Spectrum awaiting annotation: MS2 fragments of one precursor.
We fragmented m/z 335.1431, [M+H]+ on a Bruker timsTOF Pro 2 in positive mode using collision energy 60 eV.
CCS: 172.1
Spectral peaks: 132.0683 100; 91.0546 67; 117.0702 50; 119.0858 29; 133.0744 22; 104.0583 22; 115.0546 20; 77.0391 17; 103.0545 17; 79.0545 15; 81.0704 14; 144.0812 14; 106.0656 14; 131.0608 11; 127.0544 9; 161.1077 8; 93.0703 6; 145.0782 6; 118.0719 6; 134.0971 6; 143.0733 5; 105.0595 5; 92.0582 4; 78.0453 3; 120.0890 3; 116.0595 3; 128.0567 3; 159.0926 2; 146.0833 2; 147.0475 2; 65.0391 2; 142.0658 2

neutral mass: 334.1351
precursor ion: C17H23N2O3S+
fragments: 132.0683 C8H8N2+, 119.0858 C9H11+, 117.0702 C9H9+, 91.0546 C7H7+, 77.0391 C6H5+
diagnostic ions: 91.0546 = benzyl/tropylium; 77.0391 = phenyl
formula: C17H22N2O3S
rdbe: 8
groups: benzene ring
smiles: CCc1ccccc1Cc1noc(CC2CCCS(=O)(=O)C2)n1
